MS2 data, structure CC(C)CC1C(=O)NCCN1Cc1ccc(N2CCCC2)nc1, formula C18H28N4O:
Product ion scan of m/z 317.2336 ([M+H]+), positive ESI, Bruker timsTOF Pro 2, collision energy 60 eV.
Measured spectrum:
Mass | 92.0499 | 106.0659 | 107.0631 | 113.0716 | 119.0609 | 121.0766 | 133.0764 | 134.0971 | 147.0922 | 149.1083 | 161.1079 | 163.1240
I(rel) | 14 | 60 | 46 | 14 | 11 | 15 | 100 | 28 | 23 | 23 | 92 | 61
ion | C6H6N+ | C7H8N+ | - | C5H9N2O+ | C7H7N2+ | C7H9N2+ | C8H9N2+ | C9H12N+ | C9H11N2+ | C9H13N2+ | C10H13N2+ | C10H15N2+
CCS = 184.0
